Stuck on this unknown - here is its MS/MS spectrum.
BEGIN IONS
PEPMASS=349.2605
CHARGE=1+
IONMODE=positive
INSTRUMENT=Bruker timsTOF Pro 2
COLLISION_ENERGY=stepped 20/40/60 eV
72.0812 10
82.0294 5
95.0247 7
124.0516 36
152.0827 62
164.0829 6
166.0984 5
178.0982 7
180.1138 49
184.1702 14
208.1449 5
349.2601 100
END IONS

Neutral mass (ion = [M+H]+): 349.2605 - 1.0073 = 348.2532 Da.
A 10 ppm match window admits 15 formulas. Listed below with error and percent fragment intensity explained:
C19H32N4O2 +2.0 ppm, 100%
C17H37N2O3P -2.7 ppm, 17%
C14H33ClN8 +4.5 ppm, 68%
C17H31F3N4 +9.0 ppm, 94%
C15H28N10 +9.7 ppm, 77%
Since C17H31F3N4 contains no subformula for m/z 95.0247, and C19H32N4O2 yields C4H3N2O+, the latter is preferred.
Fragment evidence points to C19H32N4O2; deviation +2.0 ppm, 6 rings plus double bonds.
Product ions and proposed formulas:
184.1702 C11H22NO+, loss of C8H11N3O
180.1138 C9H14N3O+, loss of C10H19NO
178.0982 C9H12N3O+, loss of C10H21NO
152.0827 C7H10N3O+, loss of C12H23NO
124.0516 C5H6N3O+, loss of C14H27NO
95.0247 C4H3N2O+, loss of C15H30N2O
72.0812 C4H10N+, loss of C15H23N3O2
Give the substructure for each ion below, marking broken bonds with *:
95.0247 *Oc1ccnc(*)n1
So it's CCOc1ccnc(N2CCCN(CC(O)C3CCCCC3)CC2)n1, which fits C19H32N4O2.
